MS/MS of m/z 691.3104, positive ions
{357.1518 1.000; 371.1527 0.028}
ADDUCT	[2M+Na]+
NEUTRAL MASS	334.1617
FORMULA	C14H21F3N4O2
INSTRUMENT	Bruker timsTOF Pro 2
COLLISION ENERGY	40 eV
CCS	241.2
